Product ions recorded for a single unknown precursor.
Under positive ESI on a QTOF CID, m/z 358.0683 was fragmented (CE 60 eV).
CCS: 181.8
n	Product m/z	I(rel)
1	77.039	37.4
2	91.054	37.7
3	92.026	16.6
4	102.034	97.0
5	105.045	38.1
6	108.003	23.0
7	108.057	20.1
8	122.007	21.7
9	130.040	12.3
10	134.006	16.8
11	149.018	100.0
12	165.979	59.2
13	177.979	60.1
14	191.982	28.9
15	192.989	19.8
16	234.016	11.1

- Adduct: [M+H]+
- What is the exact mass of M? 357.0606
- Deduce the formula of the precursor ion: C17H16N3O2S2+
- Label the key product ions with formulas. 234.016 C10H8N3S2+; 91.054 C7H7+; 77.039 C6H5+
- m/z 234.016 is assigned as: C10H8N3S2+
- Which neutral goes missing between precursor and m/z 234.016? C7H8O2
- Hallmark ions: 77.039 = phenyl
- Which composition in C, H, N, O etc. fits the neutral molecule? C17H15N3O2S2
- Compute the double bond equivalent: 12
- List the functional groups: methoxy; thioether; benzene ring; thiazole
- Enter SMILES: c12ccccc1n1c(SCCOc3cccc(OC)c3)nnc1s2
